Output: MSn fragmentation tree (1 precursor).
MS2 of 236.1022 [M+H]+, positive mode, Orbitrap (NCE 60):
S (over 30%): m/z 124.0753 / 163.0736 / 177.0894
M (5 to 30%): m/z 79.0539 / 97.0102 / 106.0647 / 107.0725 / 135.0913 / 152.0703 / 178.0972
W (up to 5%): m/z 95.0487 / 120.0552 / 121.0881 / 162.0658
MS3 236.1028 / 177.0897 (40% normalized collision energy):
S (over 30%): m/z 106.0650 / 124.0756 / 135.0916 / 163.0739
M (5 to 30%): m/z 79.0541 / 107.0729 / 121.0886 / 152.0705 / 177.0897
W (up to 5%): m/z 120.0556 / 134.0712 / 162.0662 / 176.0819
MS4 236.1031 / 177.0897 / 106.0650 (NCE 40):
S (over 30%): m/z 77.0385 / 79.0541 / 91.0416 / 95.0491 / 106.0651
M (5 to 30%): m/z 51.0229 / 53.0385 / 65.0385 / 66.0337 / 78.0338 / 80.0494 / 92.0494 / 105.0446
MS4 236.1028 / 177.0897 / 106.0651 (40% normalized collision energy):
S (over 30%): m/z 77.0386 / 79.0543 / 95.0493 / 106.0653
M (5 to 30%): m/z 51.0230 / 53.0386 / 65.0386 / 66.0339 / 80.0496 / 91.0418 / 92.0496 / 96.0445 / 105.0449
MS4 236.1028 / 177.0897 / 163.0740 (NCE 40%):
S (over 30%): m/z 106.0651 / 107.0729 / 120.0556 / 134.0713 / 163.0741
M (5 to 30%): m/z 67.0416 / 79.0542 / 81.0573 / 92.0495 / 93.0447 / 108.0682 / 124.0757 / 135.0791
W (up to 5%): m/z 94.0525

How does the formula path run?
C11H14N3O3+, minus C2H3O2 gives C9H11N3O+, minus CH2 gives C8H9N3O+
FORMULA: C11H13N3O3
SMILES: Cn1nc(OCC(=O)O)c2c(C)cc(C)nc21
NAME: 2-({1,4,6-trimethyl-1H-pyrazolo[3,4-b]pyridin-3-yl}oxy)acetic acid
